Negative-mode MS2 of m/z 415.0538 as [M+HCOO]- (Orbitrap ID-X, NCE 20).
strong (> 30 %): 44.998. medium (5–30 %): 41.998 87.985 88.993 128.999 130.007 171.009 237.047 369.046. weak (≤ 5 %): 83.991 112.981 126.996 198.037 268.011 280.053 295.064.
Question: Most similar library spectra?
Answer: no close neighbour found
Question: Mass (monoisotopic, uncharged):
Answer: 370.0558
Question: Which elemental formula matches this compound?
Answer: C17H14N4O2S2
Question: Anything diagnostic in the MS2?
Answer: 41.998 = cyanate
Question: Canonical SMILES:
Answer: NC(=O)CSc1nnc(CN2c3ccccc3Sc3ccccc32)o1
